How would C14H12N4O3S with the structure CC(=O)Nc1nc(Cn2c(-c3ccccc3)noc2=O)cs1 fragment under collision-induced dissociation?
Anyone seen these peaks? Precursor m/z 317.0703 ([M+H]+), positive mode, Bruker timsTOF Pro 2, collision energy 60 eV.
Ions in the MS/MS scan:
113.018:100 70.995:41 86.006:20 69.045:13 115.013:6 72.991:3
Ion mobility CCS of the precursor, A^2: 172.1
